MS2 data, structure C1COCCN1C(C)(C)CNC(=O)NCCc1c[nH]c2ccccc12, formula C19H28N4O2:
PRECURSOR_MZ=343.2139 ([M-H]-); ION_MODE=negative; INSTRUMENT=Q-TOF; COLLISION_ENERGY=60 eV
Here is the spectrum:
ABUNDANT (over 30%): 159.093. LESS ABUNDANT (5 to 30%): 129.058,142.064,142.069. LOW ABUNDANCE (up to 5%): 116.048,116.051.
CCS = 180.9
